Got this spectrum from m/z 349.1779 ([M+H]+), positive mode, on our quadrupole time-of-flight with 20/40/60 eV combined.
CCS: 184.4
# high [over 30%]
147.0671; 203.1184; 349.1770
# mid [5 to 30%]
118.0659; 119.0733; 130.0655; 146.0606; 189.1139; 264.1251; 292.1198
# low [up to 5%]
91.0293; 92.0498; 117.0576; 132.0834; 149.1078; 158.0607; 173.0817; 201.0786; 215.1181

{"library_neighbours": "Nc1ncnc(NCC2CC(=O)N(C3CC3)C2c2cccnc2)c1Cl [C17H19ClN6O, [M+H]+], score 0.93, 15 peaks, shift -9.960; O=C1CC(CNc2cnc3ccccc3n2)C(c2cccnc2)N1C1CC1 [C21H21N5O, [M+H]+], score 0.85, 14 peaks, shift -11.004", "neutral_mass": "348.1699", "formula": "C19H20N6O", "groups": "lactam, nitrile, pyridine, pyrimidine", "smiles": "Cc1cc(C#N)nc(NCC2CC(=O)N(C3CC3)C2c2cccnc2)n1"}
